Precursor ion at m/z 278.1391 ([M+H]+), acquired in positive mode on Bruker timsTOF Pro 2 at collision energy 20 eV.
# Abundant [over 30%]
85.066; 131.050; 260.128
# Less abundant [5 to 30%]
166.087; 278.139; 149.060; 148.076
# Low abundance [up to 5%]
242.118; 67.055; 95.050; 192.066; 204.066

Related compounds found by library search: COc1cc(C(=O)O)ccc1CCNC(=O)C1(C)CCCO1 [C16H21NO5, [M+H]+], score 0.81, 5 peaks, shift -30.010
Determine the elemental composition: C15H19NO4
Product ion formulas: 260.128 C15H18NO3+; 131.050 C9H7O+; 85.066 C5H9O+
Molecular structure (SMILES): CC1CCC(C(=O)NCCc2ccc(C(=O)O)cc2)O1
